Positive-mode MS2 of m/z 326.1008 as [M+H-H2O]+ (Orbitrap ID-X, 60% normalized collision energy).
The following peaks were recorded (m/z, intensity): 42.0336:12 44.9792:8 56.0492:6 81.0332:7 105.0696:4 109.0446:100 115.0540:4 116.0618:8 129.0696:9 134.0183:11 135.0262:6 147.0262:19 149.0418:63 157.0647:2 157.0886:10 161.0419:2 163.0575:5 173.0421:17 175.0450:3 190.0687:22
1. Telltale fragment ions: 109.0446 = fluorobenzyl
2. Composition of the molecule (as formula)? C19H18FNO2S
3. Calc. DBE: 11
4. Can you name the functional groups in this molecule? amide; alcohol; benzene ring; thiophene; aryl fluoride
5. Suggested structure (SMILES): CC(O)(CNC(=O)Cc1ccc(F)cc1)c1cc2ccccc2s1
